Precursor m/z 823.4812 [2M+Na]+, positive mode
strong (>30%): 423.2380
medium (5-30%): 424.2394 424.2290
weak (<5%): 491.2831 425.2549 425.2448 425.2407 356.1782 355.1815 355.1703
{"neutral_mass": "400.2474", "formula": "C22H32N4O3", "instrument": "Bruker timsTOF Pro 2", "collision_energy": "stepped 20/40/60 eV"}
